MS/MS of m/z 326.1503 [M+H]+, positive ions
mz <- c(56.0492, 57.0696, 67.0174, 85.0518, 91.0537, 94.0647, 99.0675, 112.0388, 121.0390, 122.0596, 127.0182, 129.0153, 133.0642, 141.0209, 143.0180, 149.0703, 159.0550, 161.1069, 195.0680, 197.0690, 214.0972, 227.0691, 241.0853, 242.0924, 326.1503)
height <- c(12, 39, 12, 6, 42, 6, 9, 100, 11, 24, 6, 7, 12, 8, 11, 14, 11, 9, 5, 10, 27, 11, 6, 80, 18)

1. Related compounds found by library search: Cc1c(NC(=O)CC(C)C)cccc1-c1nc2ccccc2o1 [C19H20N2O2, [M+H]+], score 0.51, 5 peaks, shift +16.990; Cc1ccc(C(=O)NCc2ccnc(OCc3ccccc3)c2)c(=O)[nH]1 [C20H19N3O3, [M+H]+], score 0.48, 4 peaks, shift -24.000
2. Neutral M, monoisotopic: 325.1426
3. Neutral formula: C18H19N3O3
4. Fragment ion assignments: 242.0924 C13H12N3O2+, 214.0972 C12H12N3O+, 122.0596 C7H8NO+, 121.0390 C6H5N2O+, 91.0537 C7H7+, 67.0174 C4H3O+, 57.0696 C4H9+, 56.0492 C3H6N+
5. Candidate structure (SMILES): Cc1cc(NC(=O)CC(C)C)cc(-c2nc3ncccc3o2)c1O
6. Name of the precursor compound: N-[4-hydroxy-3-methyl-5-([1,3]oxazolo[4,5-b]pyridin-2-yl)phenyl]-3-methylbutanamide
7. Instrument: Orbitrap ID-X
8. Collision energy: NCE 60%
